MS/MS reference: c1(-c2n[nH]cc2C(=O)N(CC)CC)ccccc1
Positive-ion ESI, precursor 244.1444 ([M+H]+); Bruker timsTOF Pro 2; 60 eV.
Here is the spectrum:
pk 171.056 126
pk 144.045 375
pk 116.050 442
pk 115.055 224
pk 104.050 230
pk 89.039 408
pk 77.039 999
CCS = 154.4
